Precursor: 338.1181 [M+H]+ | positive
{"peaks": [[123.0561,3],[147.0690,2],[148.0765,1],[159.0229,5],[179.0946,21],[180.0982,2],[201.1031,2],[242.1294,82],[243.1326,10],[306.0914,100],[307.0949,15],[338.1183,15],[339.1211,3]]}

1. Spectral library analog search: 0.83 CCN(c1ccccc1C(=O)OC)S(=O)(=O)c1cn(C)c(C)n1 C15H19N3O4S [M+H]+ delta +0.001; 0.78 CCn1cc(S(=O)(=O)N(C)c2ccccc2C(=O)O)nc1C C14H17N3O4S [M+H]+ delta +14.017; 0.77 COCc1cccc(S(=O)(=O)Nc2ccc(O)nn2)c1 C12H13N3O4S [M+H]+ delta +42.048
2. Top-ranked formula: C15H19N3O4S
3. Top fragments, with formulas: 306.0914 C14H16N3O3S+, 179.0946 C10H13NO2+
4. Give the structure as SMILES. CCc1cccc(C(=O)OC)c1NS(=O)(=O)c1cn(C)c(C)n1
5. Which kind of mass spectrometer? Bruker timsTOF Pro 2
6. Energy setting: 20 eV
